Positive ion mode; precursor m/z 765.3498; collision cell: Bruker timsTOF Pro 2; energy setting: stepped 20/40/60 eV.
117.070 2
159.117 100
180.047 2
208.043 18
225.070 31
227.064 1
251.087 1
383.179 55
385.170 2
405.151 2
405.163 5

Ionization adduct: [2M+H]+
If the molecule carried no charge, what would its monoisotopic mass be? 382.1715
Empirical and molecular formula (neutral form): C22H26N2O2S
Interpreted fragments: 208.043 C10H10NO2S+, 159.117 C12H15+
In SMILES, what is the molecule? CC(=O)Nc1ccc(SCC(=O)NC(C)c2ccc3c(c2)CCCC3)cc1
